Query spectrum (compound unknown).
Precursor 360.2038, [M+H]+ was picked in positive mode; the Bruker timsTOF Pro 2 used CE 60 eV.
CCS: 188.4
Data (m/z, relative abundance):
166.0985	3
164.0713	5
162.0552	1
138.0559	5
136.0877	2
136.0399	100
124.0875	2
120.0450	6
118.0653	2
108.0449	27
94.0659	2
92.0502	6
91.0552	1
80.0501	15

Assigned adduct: [M+H]+. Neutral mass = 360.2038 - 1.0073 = 359.1965 Da.
Tolerance 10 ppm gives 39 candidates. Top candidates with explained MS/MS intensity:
C15H26FN5O4 -1.0 ppm, 99%
C18H25N5O3 +2.2 ppm, 100%
C13H26ClN9O +4.6 ppm, 100%
C12H26N9O2P +5.1 ppm, 100%
C15H27ClFN7 -9.8 ppm, 100%
Tied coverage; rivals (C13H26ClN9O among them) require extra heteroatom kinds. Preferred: C18H25N5O3, +2.2 ppm, RDBE 9.
Assign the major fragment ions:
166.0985 C8H12N3O+, loss of C10H14N2O2
164.0713 C9H10NO2+, loss of C9H16N4O
138.0559 C7H8NO2+, loss of C11H18N4O
136.0399 C7H6NO2+, loss of C11H20N4O
120.0450 C7H6NO+, loss of C11H20N4O2
108.0449 C6H6NO+, loss of C12H20N4O2
92.0502 C6H6N+, loss of C12H20N4O3
80.0501 C5H6N+, loss of C13H20N4O3
Structural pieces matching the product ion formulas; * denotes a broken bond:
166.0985 *CC1OCCC1c1nc(C)n[nH]1
164.0713 *C(=O)c1ccc(C)nc1OCC
136.0399 *Oc1nc(C)ccc1C(*)=O
108.0449 *Oc1nc(C)ccc1*
Formula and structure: C18H25N5O3; CCOc1nc(C)ccc1C(=O)N(C)CC1OCCC1c1nc(C)n[nH]1
